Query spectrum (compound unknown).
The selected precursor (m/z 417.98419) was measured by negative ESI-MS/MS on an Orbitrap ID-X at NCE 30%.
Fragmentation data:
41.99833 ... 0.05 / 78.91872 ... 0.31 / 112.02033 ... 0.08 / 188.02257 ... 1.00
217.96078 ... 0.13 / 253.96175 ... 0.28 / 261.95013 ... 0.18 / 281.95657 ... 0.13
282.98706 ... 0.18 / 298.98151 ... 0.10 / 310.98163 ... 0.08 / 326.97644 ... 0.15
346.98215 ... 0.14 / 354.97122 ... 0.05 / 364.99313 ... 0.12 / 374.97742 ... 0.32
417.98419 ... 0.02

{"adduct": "[M-H]-", "neutral_losses": "CHNO (isocyanic acid) to 374.97742", "formula": "C17H11BrFN3O4", "smiles": "Brc1ccc(CN2C(=O)c3cccn3C3(CC(=O)NC3=O)C2=O)c(F)c1", "name": "Ranirestat"}
